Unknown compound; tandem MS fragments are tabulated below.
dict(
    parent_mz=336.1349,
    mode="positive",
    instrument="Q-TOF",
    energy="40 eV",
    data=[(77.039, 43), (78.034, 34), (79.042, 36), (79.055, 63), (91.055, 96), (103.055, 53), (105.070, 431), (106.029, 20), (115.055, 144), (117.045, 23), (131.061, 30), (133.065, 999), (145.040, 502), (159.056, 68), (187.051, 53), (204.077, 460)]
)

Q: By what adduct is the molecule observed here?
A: [M+H]+
Q: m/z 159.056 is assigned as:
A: C9H7N2O+
Q: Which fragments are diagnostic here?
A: 91.055 = benzyl/tropylium, 77.039 = phenyl
Q: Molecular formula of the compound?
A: C19H17N3O3
Q: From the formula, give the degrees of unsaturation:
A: 13
Q: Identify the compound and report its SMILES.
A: Cc1onc(-c2cccnc2)c1C(=O)NC1c2ccccc2CC1O
